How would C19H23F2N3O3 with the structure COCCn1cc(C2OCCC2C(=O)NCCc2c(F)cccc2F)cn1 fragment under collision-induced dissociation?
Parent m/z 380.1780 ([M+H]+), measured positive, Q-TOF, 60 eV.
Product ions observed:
(75.0233, 11) = C6H3+
(77.0389, 13) = C6H5+
(81.0448, 11) = C4H5N2+
(91.0547, 8) = C7H7+
(92.0498, 8) = C6H6N+
(94.0653, 13) = C6H8N+
(101.0389, 80) = C8H5+
(106.0650, 7) = C7H8N+
(107.0606, 9) = C6H7N2+
(119.0613, 13)
(120.0812, 13) = C8H10N+
(121.0452, 77) = C8H6F+
(121.0767, 10)
(132.0687, 13) = C8H8N2+
(141.0516, 100) = C8H7F2+
(147.0920, 8) = C9H11N2+
